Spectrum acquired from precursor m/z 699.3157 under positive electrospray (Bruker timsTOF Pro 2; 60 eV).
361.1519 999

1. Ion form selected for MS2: [2M+Na]+
2. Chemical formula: C20H22N2O3
3. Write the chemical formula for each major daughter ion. 361.1519 C20H22N2NaO3+
